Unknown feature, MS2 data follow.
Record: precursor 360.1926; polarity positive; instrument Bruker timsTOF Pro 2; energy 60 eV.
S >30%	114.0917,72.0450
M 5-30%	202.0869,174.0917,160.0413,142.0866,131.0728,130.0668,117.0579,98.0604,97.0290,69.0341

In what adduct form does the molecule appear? [M+H]+
Which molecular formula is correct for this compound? C19H25N3O4
Assigned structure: Cc1ccc(C(=O)NC2CC2)cc1NC(=O)C1CCC(C(=O)N(C)C)O1
